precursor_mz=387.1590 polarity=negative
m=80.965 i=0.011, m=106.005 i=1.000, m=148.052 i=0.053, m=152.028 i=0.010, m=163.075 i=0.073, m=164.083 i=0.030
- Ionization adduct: [M-H]-
- what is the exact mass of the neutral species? 388.1666
- Formula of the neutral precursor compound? C20H25ClN4O2
- Elemental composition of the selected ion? C20H24ClN4O2-
- What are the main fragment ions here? 148.052 C7H6N3O-, 106.005 C4N3O-
- What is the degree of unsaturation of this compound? 10
- Enter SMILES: CC(C)(C)c1nc(C#N)c(NCC(c2ccccc2Cl)N2CCOCC2)o1
- Instrument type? Bruker timsTOF Pro 2
- Collision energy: 60 eV
- Collision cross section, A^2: 202.0
